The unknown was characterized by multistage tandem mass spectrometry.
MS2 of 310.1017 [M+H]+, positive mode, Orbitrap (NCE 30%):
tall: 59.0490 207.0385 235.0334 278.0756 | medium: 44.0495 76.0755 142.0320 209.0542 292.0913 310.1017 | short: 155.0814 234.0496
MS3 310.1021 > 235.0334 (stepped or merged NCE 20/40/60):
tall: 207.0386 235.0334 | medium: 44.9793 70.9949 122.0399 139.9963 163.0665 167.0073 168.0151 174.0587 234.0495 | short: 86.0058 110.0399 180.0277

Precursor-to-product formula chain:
C14H17FN3O2S+ -(C3H9NO)-> C11H8FN2OS+
Q: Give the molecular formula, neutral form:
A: C14H16FN3O2S
Q: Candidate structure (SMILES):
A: COCCNC(=O)Cc1csc(Nc2ccc(F)cc2)n1
